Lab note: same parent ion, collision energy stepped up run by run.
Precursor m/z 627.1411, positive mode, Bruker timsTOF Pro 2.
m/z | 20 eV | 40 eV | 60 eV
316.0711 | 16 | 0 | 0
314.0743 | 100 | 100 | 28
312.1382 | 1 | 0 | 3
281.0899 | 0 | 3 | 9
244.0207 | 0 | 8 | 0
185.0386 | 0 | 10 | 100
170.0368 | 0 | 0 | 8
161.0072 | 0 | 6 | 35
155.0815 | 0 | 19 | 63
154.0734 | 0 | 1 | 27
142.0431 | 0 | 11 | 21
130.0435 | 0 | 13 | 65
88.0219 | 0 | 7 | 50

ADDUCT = [2M+H]+
FRAGMENTS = 155.0815 C7H11N2O2+; 130.0435 C4H8N3S+
FORMULA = C11H15N5O2S2
SMILES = C(Sc1nnc(NCC)s1)c1cc(=O)n(C)c(=O)n1C
NAME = 6-({[5-(ethylamino)-1,3,4-thiadiazol-2-yl]sulfanyl}methyl)-1,3-dimethyl-1,2,3,4-tetrahydropyrimidine-2,4-dione
